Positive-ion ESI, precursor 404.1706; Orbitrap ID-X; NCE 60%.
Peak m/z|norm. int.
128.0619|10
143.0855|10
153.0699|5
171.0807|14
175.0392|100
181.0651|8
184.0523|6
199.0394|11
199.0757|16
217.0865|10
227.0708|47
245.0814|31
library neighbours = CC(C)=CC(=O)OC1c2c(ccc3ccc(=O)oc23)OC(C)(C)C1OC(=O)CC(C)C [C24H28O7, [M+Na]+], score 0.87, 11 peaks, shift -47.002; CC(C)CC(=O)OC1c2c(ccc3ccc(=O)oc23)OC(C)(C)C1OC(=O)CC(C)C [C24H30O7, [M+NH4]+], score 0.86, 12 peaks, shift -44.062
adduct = [M+NH4]+
candidate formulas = C21H22O7 (+0.6 ppm), C14H28ClN2O6P (-1.5 ppm), C18H14N10O (+4.1 ppm); 63 CHNOPSFCl formulas within 5 ppm
formula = C21H22O7
class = Coumarins and derivatives / Pyranocoumarins
groups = ester, benzene ring
smiles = CC=C(C)C(=O)OC1c2c(ccc3ccc(=O)oc23)OC(C)(C)C1OC(C)=O
reported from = Peucedanum japonicum, Seseli gummiferum, Seseli cuneifolium and 2 more
